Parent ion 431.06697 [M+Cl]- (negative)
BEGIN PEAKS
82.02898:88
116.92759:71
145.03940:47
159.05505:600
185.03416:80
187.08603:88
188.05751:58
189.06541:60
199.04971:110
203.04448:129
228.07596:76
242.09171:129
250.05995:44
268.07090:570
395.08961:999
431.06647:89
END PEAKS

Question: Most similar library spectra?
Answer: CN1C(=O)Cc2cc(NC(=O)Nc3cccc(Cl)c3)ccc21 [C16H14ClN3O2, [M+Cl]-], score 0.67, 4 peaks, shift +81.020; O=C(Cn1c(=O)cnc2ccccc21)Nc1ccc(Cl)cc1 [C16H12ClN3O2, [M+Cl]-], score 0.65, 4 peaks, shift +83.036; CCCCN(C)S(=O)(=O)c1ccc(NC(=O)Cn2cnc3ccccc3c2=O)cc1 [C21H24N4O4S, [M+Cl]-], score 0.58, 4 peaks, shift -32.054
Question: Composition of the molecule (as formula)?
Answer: C20H17ClN4O3
Question: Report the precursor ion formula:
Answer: C20H17Cl2N4O3-
Question: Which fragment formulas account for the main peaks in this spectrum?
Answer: 395.08961 C20H16ClN4O3-; 268.07090 C14H10N3O3-; 242.09171 C13H12N3O2-; 199.04971 C11H7N2O2-; 159.05505 C9H7N2O-
Question: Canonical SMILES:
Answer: O=C(Cn1c(=O)cnc2cc(C(=O)NC3CC3)ccc21)Nc1ccc(Cl)cc1
Question: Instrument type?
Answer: Orbitrap ID-X
Question: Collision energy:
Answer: stepped or merged NCE 15/20/60
